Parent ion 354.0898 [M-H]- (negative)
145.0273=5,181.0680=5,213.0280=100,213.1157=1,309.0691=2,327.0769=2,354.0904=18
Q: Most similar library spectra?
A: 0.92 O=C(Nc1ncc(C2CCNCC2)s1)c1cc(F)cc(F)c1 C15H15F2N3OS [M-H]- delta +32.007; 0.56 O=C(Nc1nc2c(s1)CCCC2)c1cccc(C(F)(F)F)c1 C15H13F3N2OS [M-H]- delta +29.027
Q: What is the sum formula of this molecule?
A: C16H16F3N3OS
Q: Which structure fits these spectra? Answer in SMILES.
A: c1cc(C(=O)Nc2ncc(C3CCNCC3)s2)ccc1C(F)(F)F
Q: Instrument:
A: Bruker timsTOF Pro 2
Q: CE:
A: 40 eV
Q: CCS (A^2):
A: 185.8
